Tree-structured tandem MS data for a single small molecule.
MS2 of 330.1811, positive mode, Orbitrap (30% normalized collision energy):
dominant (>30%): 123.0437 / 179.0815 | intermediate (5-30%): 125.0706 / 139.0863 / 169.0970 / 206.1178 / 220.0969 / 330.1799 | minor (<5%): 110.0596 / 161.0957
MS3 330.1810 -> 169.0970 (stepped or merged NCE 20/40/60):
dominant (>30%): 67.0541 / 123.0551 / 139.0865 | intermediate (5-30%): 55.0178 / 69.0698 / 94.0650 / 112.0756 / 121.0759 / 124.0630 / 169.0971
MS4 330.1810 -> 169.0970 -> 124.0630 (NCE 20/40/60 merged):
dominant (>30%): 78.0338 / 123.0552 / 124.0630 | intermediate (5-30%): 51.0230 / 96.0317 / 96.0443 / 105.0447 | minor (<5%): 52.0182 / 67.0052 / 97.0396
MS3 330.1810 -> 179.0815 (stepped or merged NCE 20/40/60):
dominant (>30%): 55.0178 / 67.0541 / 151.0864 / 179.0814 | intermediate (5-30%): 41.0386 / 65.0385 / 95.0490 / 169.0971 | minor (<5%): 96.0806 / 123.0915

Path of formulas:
C18H24N3O3+ -(C9H13NO)-> C9H11N2O2+
How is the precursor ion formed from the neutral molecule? [M+H]+
What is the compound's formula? C18H23N3O3
Suggested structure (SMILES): COc1cccc(CCNC(=O)Cn2cnc(C(C)C)cc2=O)c1
